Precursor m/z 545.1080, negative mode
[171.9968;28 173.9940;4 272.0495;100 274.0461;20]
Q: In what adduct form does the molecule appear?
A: [2M-H]-
Q: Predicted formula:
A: C12H13ClFNO3
Q: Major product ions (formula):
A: 272.0495 C12H12ClFNO3-; 171.9968 C7H4ClFNO-
Q: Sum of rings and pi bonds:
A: 6
Q: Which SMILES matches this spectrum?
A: CC(NC(=O)c1ccc(F)c(Cl)c1)C(C)C(=O)O
Q: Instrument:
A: Bruker timsTOF Pro 2
Q: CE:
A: 20/40/60 eV combined
Q: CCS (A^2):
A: 235.6
